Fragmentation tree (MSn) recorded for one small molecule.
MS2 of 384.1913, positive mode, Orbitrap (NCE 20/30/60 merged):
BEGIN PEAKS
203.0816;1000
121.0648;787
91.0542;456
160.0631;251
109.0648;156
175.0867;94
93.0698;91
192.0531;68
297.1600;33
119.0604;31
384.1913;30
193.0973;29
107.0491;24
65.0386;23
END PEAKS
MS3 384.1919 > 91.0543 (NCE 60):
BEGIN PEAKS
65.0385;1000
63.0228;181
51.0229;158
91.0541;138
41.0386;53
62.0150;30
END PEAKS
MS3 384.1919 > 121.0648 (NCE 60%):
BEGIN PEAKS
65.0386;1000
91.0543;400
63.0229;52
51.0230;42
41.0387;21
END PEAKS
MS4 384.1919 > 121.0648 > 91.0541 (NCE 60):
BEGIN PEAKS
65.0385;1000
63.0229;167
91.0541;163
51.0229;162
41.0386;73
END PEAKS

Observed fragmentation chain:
C21H26N3O4+ -(C14H19N3O4)-> C7H7+
C21H26N3O4+ -(C13H17N3O3)-> C8H9O+ -(CH2O)-> C7H7+
1. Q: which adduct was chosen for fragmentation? [M+H]+
2. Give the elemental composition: C21H25N3O4
3. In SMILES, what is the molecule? COc1ccccc1CN(CCO)C(=O)c1ccc2c(c1)NC(=O)C(C)N2C
